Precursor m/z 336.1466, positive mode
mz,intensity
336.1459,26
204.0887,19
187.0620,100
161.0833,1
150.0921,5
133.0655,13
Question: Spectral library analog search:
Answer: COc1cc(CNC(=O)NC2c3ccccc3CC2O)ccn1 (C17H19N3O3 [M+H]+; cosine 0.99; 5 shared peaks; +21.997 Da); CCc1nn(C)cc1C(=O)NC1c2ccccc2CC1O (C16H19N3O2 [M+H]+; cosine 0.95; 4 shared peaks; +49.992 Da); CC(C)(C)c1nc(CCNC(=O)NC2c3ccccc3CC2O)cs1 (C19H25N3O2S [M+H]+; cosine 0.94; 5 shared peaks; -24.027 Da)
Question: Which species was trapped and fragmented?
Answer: [M+H]+
Question: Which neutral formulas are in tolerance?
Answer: C15H18FN5O3 (-0.1 ppm), C18H17N5O2 (+3.3 ppm), C14H22FNO7 (+3.9 ppm), C13H15F2N9 (-7.5 ppm); 47 CHNOPSFCl formulas within 10 ppm
Question: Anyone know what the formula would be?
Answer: C18H17N5O2
Question: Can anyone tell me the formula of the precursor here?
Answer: C18H18N5O2+
Question: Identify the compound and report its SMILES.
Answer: O=C(Nc1ccc(-n2cccn2)nc1)NC1c2ccccc2CC1O
Question: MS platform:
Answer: Bruker timsTOF Pro 2
Question: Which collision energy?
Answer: 20 eV
Question: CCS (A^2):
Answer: 181.9
